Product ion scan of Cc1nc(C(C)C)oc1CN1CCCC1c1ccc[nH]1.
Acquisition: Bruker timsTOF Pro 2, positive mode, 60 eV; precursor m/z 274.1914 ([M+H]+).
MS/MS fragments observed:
peak_mz: 77.040, 80.051, 81.058, 82.066, 91.055, 93.071, 94.066, 95.073, 96.045, 96.082, 108.082, 110.061, 110.097, 120.081, 123.069, 138.092
Abund: 14, 22, 13, 9, 14, 11, 98, 23, 42, 32, 71, 39, 30, 10, 38, 100
label: C6H5+, C5H6N+, C5H7N+, C5H8N+, C7H7+, C7H9+, C6H8N+, C6H9N+, C5H6NO+, C6H10N+, C7H10N+, C6H8NO+, C7H12N+, C8H10N+, C7H9NO+, C8H12NO+
